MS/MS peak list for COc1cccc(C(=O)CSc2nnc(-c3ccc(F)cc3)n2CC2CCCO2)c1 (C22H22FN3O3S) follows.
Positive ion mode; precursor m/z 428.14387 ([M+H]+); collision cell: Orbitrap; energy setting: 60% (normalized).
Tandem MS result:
+++ (> 30 %): [43.01785 [C2H3O+], 67.05414 [C5H7+], 85.06472 [C5H9O+]]
++ (5–30 %): [55.05421 [C4H7+], 57.06982 [C4H9+], 121.06486 [C8H9O+], 122.04028, 208.03453 [C9H7FN3S+]]
